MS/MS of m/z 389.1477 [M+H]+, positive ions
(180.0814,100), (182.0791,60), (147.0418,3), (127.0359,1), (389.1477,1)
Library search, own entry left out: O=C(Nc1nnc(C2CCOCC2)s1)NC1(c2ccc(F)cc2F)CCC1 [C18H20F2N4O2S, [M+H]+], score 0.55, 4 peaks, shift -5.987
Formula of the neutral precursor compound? C21H19F3N2O2
What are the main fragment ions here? 182.0791 C7H11F3NO+
Which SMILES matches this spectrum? O=C(Cc1cccc2c1[nH]c1ccccc12)N1CC2CC1CC2(O)C(F)(F)F
Instrument: Bruker timsTOF Pro 2
Collision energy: 40 eV
CCS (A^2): 187.5
